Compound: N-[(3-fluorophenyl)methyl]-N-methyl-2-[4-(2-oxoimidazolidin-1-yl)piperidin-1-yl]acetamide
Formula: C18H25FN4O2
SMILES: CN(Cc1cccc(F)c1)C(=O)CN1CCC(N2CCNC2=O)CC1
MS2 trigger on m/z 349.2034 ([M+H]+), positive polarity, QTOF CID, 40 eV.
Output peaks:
96.0820	21	C6H10N+
98.0975	5	C6H12N+
109.0460	4	C7H6F+
125.0719	4
139.0874	100
152.0876	2	C9H11FN+
153.1031	4
182.1296	15
